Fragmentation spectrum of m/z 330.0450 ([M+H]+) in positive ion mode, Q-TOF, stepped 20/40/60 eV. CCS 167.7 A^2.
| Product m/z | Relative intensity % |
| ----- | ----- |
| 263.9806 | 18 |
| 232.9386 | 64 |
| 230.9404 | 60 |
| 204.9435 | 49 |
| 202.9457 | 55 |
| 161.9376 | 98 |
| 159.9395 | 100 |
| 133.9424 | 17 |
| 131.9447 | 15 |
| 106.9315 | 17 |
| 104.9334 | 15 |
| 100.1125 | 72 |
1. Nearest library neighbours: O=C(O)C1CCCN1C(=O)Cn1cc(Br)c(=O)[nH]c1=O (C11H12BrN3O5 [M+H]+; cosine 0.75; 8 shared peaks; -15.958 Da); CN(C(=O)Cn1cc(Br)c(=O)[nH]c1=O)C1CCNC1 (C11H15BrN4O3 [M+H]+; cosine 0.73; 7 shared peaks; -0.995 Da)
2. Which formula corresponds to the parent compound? C12H16BrN3O3
3. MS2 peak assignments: 230.9404 C6H4BrN2O3+, 202.9457 C5H4BrN2O2+, 100.1125 C6H14N+
4. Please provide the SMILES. CN(C(=O)Cn1cc(Br)c(=O)[nH]c1=O)C1CCCC1
